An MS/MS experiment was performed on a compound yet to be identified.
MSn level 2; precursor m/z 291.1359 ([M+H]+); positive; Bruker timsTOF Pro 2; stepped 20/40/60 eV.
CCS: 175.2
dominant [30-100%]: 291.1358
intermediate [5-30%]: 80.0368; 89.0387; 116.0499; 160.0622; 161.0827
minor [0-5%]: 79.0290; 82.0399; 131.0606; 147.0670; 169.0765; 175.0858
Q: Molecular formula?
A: C16H14N6
Q: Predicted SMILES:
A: N#Cc1ccc(CNc2ccc3nnc(C4CC4)n3n2)cc1
Q: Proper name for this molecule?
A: 4-[({3-cyclopropyl-[1,2,4]triazolo[4,3-b]pyridazin-6-yl}amino)methyl]benzonitrile
